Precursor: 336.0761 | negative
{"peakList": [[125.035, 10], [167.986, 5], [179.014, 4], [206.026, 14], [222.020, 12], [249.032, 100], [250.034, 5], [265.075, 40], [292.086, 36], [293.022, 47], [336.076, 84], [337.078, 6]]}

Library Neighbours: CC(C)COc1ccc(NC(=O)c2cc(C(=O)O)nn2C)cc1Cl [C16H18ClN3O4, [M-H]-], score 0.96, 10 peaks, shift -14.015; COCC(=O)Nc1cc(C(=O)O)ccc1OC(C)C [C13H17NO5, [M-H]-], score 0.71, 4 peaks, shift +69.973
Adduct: [M-H]-
Candidate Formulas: C15H16ClN3O4 (+1.3 ppm), C14H21Cl2NO4 (-4.1 ppm), C9H16F4N3O4P (+5.7 ppm); 84 CHNOPSFCl formulas within 10 ppm
Formula: C15H16ClN3O4
Fragments: 293.022 C12H8ClN3O4-, 292.086 C14H15ClN3O2-, 125.035 C5H5N2O2-
Name: 5-[(3-chloro-4-propoxyphenyl)carbamoyl]-1-methyl-1H-pyrazole-3-carboxylic acid
Smiles: CCCOc1ccc(NC(=O)c2cc(C(=O)O)nn2C)cc1Cl
Instrument: Bruker timsTOF Pro 2
Collision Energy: 20 eV
Ccs: 182.3
